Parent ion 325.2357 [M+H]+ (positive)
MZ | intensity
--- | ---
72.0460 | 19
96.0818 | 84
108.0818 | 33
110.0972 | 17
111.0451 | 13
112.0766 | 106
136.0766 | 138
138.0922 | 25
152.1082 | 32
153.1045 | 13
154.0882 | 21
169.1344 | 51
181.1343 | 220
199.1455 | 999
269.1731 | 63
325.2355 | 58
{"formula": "C15H28N6O2", "fragments": "199.1455 C10H19N2O2+; 181.1343 C10H17N2O+; 136.0766 C8H10NO+; 112.0766 C6H10NO+; 96.0818 C6H10N+", "groups": "amide, alcohol, tertiary amine, piperidine", "smiles": "CN(C)C(=O)CC1(O)CCCN(Cc2nnnn2C(C)(C)C)C1", "name": "2-{1-[(1-tert-butyl-1H-1,2,3,4-tetrazol-5-yl)methyl]-3-hydroxypiperidin-3-yl}-N,N-dimethylacetamide", "instrument": "Bruker timsTOF Pro 2", "collision_energy": "20/40/60 eV combined", "ccs": "179.1"}
